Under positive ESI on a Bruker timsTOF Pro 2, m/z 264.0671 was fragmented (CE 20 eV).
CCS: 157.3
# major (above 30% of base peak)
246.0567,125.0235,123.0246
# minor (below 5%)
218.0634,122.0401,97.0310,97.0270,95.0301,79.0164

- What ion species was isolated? [M+H]+
- What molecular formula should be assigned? C13H10FNO4
- Which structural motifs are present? carboxylic acid, amide, benzene ring, furan, aryl fluoride
- Putative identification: 5-{[(4-fluorophenyl)formamido]methyl}furan-2-carboxylic acid
- What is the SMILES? O=C(NCc1ccc(C(=O)O)o1)c1ccc(F)cc1
